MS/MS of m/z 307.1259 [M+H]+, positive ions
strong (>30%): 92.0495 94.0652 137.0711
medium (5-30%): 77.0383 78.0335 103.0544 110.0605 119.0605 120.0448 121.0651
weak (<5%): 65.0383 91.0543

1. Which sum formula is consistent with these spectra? C16H16F2N2O2
2. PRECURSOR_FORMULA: C16H17F2N2O2+
3. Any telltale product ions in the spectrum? 91.0543 = benzyl/tropylium, 77.0383 = phenyl
4. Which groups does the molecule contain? amide; benzene ring; pyridine
5. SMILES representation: Cc1ccc(C(=O)NC(C)c2ccc(OC(F)F)cc2)cn1
6. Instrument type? Bruker timsTOF Pro 2
7. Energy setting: 60 eV
8. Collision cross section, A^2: 173.4
